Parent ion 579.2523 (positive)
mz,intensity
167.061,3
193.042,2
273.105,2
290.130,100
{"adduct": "[2M+H]+", "formula": "C15H16FN3O2", "precursor_ion": "C30H33F2N6O4+", "groups": "amide, primary amine, benzene ring, aryl fluoride", "smiles": "NC1CC(C(=O)NCc2noc3ccc(F)cc23)C2CC12", "instrument": "Bruker timsTOF Pro 2", "collision_energy": "20 eV", "ccs": "239.8"}
